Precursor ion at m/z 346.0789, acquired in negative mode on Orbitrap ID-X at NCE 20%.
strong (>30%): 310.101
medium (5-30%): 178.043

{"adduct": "[M+Cl]-", "candidate_formulas": "C17H17N3OS (+0.9 ppm), C14H18FN3O2S (-2.8 ppm), C9H21N5O3S2 (+2.9 ppm), C12H12F3N7 (-3.6 ppm); 19 CHNOPSFCl formulas within 5 ppm", "formula": "C17H17N3OS", "fragments": "310.101 C17H16N3OS-", "name": "N-[2-METHYL-5-(1H-PYRAZOL-5-YL)THIOPHEN-3-YL]-3-PHENYLPROPANAMIDE", "smiles": "c1c(-c2ccn[nH]2)sc(C)c1NC(=O)CCc1ccccc1"}
